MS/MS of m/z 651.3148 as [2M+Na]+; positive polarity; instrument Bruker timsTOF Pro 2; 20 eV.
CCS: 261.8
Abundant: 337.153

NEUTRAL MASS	314.1630
FORMULA	C18H22N2O3
RDBE	9
